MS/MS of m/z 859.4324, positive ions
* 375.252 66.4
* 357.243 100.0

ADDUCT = [M+H]+
NEUTRAL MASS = 858.4249
FORMULA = C42H66O18
PRECURSOR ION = C42H67O18+
FRAGMENTS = 375.252 C23H35O4+, 357.243 C23H33O3+
CLASS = Lipids and lipid-like molecules > Steroids and steroid derivatives > Steroid lactones
SMILES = COC1CC(OC2CCC3(C)C(CCC4C3CCC3(C)C(C5=CC(=O)OC5)C(O)CC43O)C2)OC(C)C1OC1OC(COC2OC(CO)C(O)C(O)C2O)C(O)C(O)C1O
INSTRUMENT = Orbitrap ID-X
COLLISION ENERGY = NCE 15%
